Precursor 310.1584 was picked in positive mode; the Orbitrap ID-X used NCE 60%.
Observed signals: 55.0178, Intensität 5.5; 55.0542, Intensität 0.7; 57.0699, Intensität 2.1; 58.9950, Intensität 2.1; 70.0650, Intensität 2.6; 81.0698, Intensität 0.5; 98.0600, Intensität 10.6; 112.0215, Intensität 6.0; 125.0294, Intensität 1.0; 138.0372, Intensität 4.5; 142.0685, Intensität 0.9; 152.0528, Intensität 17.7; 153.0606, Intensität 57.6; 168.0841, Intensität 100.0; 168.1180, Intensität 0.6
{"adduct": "[M+H]+", "formula": "C15H23N3O2S", "groups": "amide, lactam, thiazole", "smiles": "CC(NC(=O)C1CCCC(=O)N1)c1nc(C(C)(C)C)cs1"}
